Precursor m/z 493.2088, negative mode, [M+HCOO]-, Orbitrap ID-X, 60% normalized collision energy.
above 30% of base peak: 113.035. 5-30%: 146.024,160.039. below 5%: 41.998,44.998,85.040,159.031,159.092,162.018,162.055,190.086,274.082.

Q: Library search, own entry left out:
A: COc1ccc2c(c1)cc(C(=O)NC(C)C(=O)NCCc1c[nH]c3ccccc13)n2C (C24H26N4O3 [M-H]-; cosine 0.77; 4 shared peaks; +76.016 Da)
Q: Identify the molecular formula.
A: C25H28N4O4
Q: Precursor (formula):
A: C26H29N4O6-
Q: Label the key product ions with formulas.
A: 41.998 CNO-
Q: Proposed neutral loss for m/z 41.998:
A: C25H29N3O5
Q: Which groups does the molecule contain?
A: amide; methoxy; benzene ring; indole
Q: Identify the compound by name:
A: N-((2S)-1-((2-(1H-indol-3-yl)ethyl)amino)-1-oxopropan-2-yl)-4,7-dimethoxy-1-methyl-1H-indole-2-carboxamide
Q: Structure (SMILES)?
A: c12ccccc1c(CCNC(=O)C(C)NC(=O)c1cc3c(OC)ccc(OC)c3n1C)c[nH]2
